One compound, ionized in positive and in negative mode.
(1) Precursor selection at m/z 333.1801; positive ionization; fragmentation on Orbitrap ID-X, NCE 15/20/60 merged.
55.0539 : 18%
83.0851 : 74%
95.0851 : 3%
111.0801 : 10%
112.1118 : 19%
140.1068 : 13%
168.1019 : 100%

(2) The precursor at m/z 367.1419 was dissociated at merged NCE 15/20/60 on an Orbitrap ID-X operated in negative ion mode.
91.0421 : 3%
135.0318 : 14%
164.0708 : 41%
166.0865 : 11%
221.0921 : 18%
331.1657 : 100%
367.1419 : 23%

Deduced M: 332.1728 from 333.1801 as [M+H]+, 332.1725 from 367.1419 as [M+Cl]-.
FORMULA	C18H24N2O4
FRAGMENTS	from the [M+H]+ precursor, 168.1019 C9H14NO2+; 140.1068 C8H14NO+; 112.1118 C7H14N+; 83.0851 C6H11+; 55.0539 C4H7+
SMILES	CCOC(=O)c1cccc(NC(=O)CNC(=O)C2CCCCC2)c1
